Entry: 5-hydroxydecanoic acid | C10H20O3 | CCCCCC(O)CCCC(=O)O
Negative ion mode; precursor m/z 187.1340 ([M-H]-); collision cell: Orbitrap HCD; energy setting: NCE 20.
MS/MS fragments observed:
* 71.0499, 10%
* 99.0812, 10%
* 113.0970, 8%
* 141.1283, 43%
* 169.1234, 5%
* 185.1180, 5%
* 187.1337, 100%
